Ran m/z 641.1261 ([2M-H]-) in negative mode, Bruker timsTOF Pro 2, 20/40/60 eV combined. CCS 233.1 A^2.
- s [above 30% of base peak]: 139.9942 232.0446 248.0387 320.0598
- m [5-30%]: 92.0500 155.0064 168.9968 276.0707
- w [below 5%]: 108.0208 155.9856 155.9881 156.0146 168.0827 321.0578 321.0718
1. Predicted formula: C15H15NO5S
2. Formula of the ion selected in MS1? C30H29N2O10S2-
3. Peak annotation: 320.0598 C15H14NO5S-, 276.0707 C14H14NO3S-, 248.0387 C12H10NO3S-, 232.0446 C12H10NO2S-, 139.9942 C6H4O2S-
4. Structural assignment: CCOc1ccc(S(=O)(=O)Nc2ccccc2)cc1C(=O)O
5. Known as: 2-ethoxy-5-(phenylsulfamoyl)benzoic acid
